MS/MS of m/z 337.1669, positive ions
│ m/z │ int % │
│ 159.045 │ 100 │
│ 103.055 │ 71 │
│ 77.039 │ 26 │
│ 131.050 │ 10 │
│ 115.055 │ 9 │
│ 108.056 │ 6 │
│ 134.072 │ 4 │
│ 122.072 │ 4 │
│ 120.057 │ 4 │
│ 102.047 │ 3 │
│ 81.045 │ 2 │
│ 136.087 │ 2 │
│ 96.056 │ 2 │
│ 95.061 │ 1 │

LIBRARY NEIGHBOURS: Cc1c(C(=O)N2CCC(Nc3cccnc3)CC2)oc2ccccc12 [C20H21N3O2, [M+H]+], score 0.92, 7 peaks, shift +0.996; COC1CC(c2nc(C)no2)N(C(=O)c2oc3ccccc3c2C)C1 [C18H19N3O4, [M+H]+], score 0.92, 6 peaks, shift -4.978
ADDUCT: [M+H]+
NEUTRAL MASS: 336.1586
FORMULA: C19H20N4O2
FRAGMENTS: 159.045 C10H7O2+, 131.050 C9H7O+, 115.055 C9H7+, 103.055 C8H7+, 77.039 C6H5+
SMILES: Cc1c(C(=O)N2CCCN(c3cccnn3)CC2)oc2ccccc12
INSTRUMENT: Bruker timsTOF Pro 2
COLLISION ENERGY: 60 eV
CCS: 175.8
